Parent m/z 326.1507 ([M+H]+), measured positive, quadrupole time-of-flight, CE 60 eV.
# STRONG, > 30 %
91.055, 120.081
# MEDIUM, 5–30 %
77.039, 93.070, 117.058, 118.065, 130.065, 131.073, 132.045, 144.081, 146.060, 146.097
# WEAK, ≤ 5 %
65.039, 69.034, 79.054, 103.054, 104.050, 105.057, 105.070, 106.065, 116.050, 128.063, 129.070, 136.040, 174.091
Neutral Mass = 325.1426
Precursor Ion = C18H20N3O3+
Fragments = 131.073 C9H9N+; 120.081 C8H10N+; 91.055 C7H7+
Diagnostic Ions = 77.039 = phenyl
Formula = C18H19N3O3
Rdbe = 11
Groups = amide, lactam, benzene ring
Smiles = Cc1ccc(N2CCC(NC(=O)c3cc(C4CC4)on3)C2=O)cc1
